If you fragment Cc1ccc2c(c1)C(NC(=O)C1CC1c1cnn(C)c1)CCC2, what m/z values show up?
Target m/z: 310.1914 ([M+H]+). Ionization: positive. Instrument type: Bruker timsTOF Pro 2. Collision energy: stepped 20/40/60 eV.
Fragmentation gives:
310.192:235 166.098:214 149.071:133 145.102:999 143.086:35 130.078:158 129.070:67 128.063:32 121.077:77 117.070:59 115.055:46 105.070:219 94.066:26 91.055:31
Ion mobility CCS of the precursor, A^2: 180.8
